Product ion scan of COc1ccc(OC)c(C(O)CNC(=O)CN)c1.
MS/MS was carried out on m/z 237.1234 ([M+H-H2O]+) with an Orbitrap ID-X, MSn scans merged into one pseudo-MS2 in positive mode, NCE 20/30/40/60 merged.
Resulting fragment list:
Big peaks [above 30% of base peak] at m/z 180.102 [C10H14NO2+] / 148.076 [C9H10NO+] / 133.052 [C8H7NO+].
Mid-size peaks [5-30%] at m/z 237.123 [C12H17N2O3+] / 192.102 [C11H14NO2+] / 165.078 [C9H11NO2+] / 151.075 [C9H11O2+] / 150.055 [C8H8NO2+] / 136.052 [C8H8O2+] / 134.060 [C8H8NO+] / 123.044 [C7H7O2+] / 122.060 / 117.057 [C8H7N+] / 105.057 / 104.049 / 95.049 [C6H7O+] / 91.054 [C7H7+] / 79.042 / 78.046 [C6H6+] / 55.018 [C3H3O+].
